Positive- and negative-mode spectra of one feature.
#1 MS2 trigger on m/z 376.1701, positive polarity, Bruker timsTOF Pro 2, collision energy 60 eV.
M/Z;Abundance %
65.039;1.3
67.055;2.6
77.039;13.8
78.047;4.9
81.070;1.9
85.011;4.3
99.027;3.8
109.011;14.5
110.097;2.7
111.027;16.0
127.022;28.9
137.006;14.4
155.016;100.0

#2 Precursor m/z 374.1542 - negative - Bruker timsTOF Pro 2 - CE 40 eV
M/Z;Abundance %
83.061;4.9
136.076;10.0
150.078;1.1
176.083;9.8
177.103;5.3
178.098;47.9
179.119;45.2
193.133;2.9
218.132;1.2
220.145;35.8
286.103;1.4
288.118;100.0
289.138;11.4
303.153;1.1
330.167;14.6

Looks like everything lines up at 375.1628 from 376.1701 as [M+H]+, 375.1615 from 374.1542 as [M-H]- neutral.
FORMULA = C19H25N3O3S
FRAGMENTS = from the [M-H]- precursor, 330.167 C18H24N3OS-; 288.118 C15H18N3OS-; 220.145 C12H18N3O-; 179.119 C10H15N2O-; 178.098 C9H12N3O-
SMILES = Cc1sc(C(=O)O)cc1CN1CC2CCCC2(c2nc(C(C)C)no2)C1
